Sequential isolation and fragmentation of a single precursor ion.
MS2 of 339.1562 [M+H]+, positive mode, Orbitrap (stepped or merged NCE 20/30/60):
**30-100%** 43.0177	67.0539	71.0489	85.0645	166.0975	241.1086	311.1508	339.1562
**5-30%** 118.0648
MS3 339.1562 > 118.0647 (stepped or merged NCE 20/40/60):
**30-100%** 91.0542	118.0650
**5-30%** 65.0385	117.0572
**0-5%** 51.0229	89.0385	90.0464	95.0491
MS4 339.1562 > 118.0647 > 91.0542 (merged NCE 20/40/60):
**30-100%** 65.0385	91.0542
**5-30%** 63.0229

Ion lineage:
C17H19N6O2+ -(C9H11N5O2)-> C8H8N+ -(CHN)-> C7H7+
1. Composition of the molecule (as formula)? C17H18N6O2
2. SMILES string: O=C(Nc1cnn(CC2CCCO2)c1)c1cn(-c2ccccc2)nn1
